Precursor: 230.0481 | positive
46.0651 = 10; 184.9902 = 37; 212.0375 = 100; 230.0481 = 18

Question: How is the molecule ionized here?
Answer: [M+H]+
Question: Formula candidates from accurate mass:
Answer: C9H11NO4S (-0.2 ppm), C12H8ClN3 (+0.6 ppm), C7H13F2NOS2 (+0.7 ppm), C7H5F2N5O2 (-1.3 ppm), C6H9F2NO6 (+4.5 ppm); 8 CHNOPSFCl formulas within 5 ppm
Question: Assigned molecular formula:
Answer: C9H11NO4S
Question: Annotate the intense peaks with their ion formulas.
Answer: 212.0375 C9H10NO3S+; 184.9902 C7H5O4S+; 46.0651 C2H8N+
Question: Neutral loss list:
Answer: H2O (water) to 212.0375; C2H7N (dimethylamine or ethylamine) to 184.9902
Question: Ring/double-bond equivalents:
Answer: 5
Question: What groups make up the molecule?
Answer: carboxylic acid; sulfonamide; benzene ring
Question: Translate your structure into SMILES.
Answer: S(=O)(=O)(c1ccccc1C(=O)O)N(C)C
Question: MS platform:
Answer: Orbitrap ID-X
Question: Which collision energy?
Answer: NCE 15%
